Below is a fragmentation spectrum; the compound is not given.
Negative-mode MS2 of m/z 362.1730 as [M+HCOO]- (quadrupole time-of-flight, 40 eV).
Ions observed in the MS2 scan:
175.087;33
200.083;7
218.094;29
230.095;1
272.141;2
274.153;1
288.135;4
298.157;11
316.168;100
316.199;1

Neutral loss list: CH2O2 (formic acid from the adduct) to 316.168. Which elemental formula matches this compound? C17H23N3O3. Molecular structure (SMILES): CN1CCC(=O)Nc2cc(C(=O)NCC3CCCC3O)ccc21. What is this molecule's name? N-{[(1S,2R)-2-hydroxycyclopentyl]methyl}-1-methyl-4-oxo-2,3,4,5-tetrahydro-1H-1,5-benzodiazepine-7-carboxamide.
